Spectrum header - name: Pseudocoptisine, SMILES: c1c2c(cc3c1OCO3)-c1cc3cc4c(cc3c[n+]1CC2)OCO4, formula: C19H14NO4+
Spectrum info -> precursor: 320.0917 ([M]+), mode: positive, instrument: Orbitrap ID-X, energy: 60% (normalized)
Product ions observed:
BEGIN PEAKS
204.0809 | 8
232.0753 | 2
234.0916 | 7
247.0626 | 5
261.0784 | 5
262.0864 | 37
263.0938 | 4
264.1022 | 6
276.0658 | 7
277.0737 | 25
290.0815 | 23
291.0886 | 3
292.0971 | 24
305.0684 | 38
318.0762 | 5
320.0917 | 100
END PEAKS
